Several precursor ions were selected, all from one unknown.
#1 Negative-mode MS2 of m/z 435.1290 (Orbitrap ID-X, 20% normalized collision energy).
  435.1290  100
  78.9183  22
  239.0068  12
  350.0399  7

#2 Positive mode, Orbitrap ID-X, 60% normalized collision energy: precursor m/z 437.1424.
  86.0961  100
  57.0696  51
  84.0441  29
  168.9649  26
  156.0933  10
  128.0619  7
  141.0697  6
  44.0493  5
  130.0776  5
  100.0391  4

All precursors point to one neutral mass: 436.1363 from 435.1290 as [M-H]-, 436.1351 from 437.1424 as [M+H]+.
1. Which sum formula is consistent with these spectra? C21H29BrN2O3
2. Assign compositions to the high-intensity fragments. from the [M-H]- precursor, 350.0399 C16H17BrNO3-, 239.0068 C11H12BrO-, 78.9183 Br-
3. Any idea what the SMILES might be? CC(C)CN1CC(C(=O)NCC2(c3ccc(Br)cc3)CCOCC2)CC1=O
